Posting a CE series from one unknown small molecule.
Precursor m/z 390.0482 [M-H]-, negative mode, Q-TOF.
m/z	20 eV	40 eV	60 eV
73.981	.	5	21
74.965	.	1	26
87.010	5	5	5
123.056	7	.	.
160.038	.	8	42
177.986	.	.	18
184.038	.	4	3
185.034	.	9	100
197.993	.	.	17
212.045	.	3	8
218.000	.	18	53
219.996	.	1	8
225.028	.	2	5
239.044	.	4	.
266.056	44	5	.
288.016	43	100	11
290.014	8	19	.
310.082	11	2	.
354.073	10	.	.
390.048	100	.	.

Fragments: 310.082 C14H11F3N3O2-, 288.016 C11H6ClF3N3O-
Formula: C15H13ClF3N3O4
Smiles: CC(O)(CNc1cnn(-c2cccc(C(F)(F)F)c2)c(=O)c1Cl)C(=O)O
